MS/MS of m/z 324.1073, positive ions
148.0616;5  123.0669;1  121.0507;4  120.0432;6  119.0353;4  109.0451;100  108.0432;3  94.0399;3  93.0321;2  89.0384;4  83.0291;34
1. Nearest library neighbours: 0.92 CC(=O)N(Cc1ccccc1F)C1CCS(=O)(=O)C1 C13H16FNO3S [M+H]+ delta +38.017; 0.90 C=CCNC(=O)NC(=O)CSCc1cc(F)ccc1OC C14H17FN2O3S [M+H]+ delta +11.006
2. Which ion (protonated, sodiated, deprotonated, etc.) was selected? [M+H]+
3. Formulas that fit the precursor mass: C14H12F3N5O (+1.9 ppm), C12H17F3N3O2P (-3.2 ppm), C12H18FNO8 (-5.0 ppm), C15H21Cl2F2N (-5.8 ppm), C8H15ClFN9O2 (-6.5 ppm); 54 CHNOPSFCl formulas within 10 ppm
4. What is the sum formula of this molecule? C14H12F3N5O
5. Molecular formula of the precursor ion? C14H13F3N5O+
6. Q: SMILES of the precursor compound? [nH]1cnc2ncnc(N(C)Cc3ccccc3OC(F)(F)F)c12
7. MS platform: Bruker timsTOF Pro 2
8. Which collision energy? 60 eV
9. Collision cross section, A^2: 162.2
